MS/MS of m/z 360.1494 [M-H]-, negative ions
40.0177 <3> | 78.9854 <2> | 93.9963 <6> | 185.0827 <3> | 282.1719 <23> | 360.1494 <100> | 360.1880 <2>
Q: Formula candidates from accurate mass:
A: C17H23N5O2S (-1.6 ppm), C9H25ClFN9OS (-2.4 ppm), C11H28ClN5O4S (+4.5 ppm), C10H28N5O5PS (+5.0 ppm); 32 CHNOPSFCl formulas within 5 ppm
Q: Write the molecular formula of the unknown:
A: C17H23N5O2S
Q: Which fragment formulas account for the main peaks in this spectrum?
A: 282.1719 C16H20N5-, 93.9963 CH4NO2S-
Q: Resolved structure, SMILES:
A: Cc1nc(NC2CCCC2CNS(C)(=O)=O)cc(-c2ccccn2)n1
Q: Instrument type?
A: Orbitrap ID-X
Q: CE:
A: 20% (normalized)
